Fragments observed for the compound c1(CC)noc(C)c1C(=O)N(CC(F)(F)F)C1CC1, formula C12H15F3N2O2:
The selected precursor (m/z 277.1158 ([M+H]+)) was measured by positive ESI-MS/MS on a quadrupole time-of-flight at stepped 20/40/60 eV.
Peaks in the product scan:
68.050 47 C4H6N+
96.045 248 C5H6NO+
110.060 72 C6H8NO+
111.045 38
138.055 428 C7H8NO2+
140.068 40 C5H9F3N+
277.116 999 C12H16F3N2O2+
